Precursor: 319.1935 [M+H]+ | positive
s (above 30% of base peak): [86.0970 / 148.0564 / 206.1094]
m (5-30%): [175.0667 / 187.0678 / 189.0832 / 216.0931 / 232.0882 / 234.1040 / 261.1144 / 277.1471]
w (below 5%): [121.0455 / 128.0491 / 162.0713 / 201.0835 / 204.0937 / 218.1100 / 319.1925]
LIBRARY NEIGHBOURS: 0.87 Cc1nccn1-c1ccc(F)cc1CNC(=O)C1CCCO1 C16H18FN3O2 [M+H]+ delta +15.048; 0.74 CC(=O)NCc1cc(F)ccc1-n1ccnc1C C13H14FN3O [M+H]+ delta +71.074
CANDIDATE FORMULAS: C19H27ClN2 (-0.2 ppm), C17H23FN4O (+2.0 ppm), C16H27FO5 (+6.2 ppm), C10H20F2N10 (+6.8 ppm), C14H27FN4OS (-8.6 ppm); 18 CHNOPSFCl formulas within 10 ppm
FORMULA: C17H23FN4O
SMILES: Cc1nccn1-c1ccc(F)cc1CNC(=O)CN(C)C(C)C
NAME: N-{[5-fluoro-2-(2-methyl-1H-imidazol-1-yl)phenyl]methyl}-2-[methyl(propan-2-yl)amino]acetamide
INSTRUMENT: Bruker timsTOF Pro 2
COLLISION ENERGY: 40 eV
CCS: 174.7
